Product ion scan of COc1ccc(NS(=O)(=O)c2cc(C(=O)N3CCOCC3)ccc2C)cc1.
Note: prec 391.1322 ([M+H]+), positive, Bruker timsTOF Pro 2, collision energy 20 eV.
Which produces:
strong (>30%): 123.0683 391.1325 304.0647
medium (5-30%): 327.1711 122.0605
weak (<5%): 240.1019 108.0446 306.0633
